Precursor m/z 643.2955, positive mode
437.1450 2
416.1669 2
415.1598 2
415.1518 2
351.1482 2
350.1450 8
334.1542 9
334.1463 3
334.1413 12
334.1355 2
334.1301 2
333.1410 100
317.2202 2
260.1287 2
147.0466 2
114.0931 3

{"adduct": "[2M+Na]+", "formula": "C15H22N2O5", "smiles": "CCOC(=O)C(NC(=O)c1nc(C)oc1C)C1CCOCC1", "instrument": "Bruker timsTOF Pro 2", "collision_energy": "60 eV", "ccs": "261.0"}
